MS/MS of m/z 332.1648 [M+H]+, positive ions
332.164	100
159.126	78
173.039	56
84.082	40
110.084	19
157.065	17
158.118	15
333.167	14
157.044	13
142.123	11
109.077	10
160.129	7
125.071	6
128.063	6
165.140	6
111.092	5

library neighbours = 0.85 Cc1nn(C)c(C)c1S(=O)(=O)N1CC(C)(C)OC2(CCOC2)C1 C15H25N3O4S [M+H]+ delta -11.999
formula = C14H25N3O4S
fragments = 159.126 C8H17NO2+, 110.084 C6H10N2+, 84.082 C5H10N+
rdbe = 4
smiles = COCC1CN(S(=O)(=O)c2c(C)nn(C)c2C)CC(C)(C)O1
instrument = Bruker timsTOF Pro 2
collision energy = stepped 20/40/60 eV
